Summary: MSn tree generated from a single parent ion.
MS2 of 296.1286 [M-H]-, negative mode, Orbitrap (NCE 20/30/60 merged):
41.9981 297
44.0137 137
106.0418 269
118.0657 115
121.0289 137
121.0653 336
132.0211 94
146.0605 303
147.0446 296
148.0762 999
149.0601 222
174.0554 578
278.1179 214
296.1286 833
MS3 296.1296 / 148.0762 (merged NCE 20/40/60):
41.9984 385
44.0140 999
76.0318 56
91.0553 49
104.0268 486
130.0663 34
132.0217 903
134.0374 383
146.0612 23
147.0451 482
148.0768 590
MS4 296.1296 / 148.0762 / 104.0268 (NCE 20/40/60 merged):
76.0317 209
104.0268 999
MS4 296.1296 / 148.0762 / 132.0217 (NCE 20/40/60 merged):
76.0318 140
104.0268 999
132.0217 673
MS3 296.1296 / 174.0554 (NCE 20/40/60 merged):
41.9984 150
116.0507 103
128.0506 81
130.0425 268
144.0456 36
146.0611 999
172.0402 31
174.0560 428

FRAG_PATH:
C18H18NO3-, minus C9H8O2 gives C9H10NO-, minus C2H6N gives C7H4O-
C18H18NO3-, minus C8H10O gives C10H8NO2-
FORMULA: C18H19NO3
SMILES: COc1cccc(CC(=O)NC2c3ccccc3CC2O)c1
